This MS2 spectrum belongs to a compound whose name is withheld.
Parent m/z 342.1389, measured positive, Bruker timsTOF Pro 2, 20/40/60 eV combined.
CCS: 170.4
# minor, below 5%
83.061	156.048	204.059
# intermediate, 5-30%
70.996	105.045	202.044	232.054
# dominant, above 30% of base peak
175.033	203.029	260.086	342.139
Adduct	[M+H]+
Precursor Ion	C17H20N5OS+
Fragments	260.086 C13H14N3OS+, 232.054 C11H10N3OS+, 203.029 C10H7N2OS+, 202.044 C10H8N3S+, 175.033 C9H7N2S+, 105.045 C6H5N2+
Formula	C17H19N5OS
Rdbe	11
Groups	amide; pyridine; imidazole; thiazole
Name	N-[3-(2-methyl-1H-imidazol-1-yl)propyl]-2-[2-(pyridin-2-yl)-1,3-thiazol-4-yl]acetamide
Smiles	Cc1nccn1CCCNC(=O)Cc1csc(-c2ccccn2)n1
